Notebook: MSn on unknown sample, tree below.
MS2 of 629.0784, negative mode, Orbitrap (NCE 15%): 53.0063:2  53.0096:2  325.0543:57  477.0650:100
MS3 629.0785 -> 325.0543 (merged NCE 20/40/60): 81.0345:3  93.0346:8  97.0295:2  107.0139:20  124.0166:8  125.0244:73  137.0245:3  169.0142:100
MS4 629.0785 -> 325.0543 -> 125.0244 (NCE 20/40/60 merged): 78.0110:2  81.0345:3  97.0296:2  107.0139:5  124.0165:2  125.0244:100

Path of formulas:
C28H21O17- -(C14H8O8)-> C14H13O9- -(C8H8O6)-> C6H5O3-
ADDUCT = [M-H]-
FORMULA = C28H22O17
CLASS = Phenylpropanoids and polyketides > Depsides and depsidones
SMILES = O=C(O)C1=CC(O)C(O)C(OC(=O)c2cc(O)c(O)c(OC(=O)c3cc(O)c(O)c(OC(=O)c4cc(O)c(O)c(O)c4)c3)c2)C1
